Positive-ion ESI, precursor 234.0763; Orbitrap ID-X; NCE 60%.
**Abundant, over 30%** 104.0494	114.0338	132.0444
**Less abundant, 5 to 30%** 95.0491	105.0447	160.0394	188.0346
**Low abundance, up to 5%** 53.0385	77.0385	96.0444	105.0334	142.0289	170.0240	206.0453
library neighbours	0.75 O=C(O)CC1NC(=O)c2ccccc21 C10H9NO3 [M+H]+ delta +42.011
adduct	[M+H]+
neutral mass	233.0688
candidate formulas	C12H11NO4 (+0.9 ppm), C10H13F2NOS (+1.9 ppm), C9H12FNO5 (-4.0 ppm), C13H7N5 (-4.8 ppm); 6 CHNOPSFCl formulas within 5 ppm
formula	C12H11NO4
neutral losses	C2H4 (ethylene) to 206.0453, C2H6O (ethanol) to 188.0346
diagnostic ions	77.0385 = phenyl
rdbe	8
class	Quinolones and derivatives
smiles	c12ccccc1NC(=O)C(=O)C2C(=O)OCC
